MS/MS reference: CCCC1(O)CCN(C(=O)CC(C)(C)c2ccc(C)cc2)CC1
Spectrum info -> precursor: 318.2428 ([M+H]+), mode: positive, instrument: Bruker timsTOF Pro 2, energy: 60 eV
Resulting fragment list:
strong (>30%): 105.0704 [C8H9+]
medium (5-30%): 77.0395 [C6H5+] 79.0549 [C6H7+] 91.0549 [C7H7+] 93.0704 [C7H9+] 133.1021 [C10H13+]
weak (<5%): 103.0549
CCS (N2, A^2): 181.6
